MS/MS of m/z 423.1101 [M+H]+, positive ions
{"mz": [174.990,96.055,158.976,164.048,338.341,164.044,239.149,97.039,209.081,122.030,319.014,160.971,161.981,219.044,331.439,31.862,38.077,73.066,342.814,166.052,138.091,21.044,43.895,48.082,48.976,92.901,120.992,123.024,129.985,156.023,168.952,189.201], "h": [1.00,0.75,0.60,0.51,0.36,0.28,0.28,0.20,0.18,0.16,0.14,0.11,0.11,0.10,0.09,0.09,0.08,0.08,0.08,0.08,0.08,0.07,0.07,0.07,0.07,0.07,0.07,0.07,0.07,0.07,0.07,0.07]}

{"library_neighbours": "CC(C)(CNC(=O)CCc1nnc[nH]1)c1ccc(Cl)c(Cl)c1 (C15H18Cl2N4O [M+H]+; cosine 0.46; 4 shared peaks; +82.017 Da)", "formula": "C18H20Cl2N6O2", "groups": "amide, benzene ring, aryl chloride", "smiles": "CCC(CC)(NC(=O)c1cn(Cc2noc(C)n2)nn1)c1ccc(Cl)c(Cl)c1", "instrument": "Bruker timsTOF Pro 2", "collision_energy": "stepped 20/40/60 eV", "ccs": "279.4"}
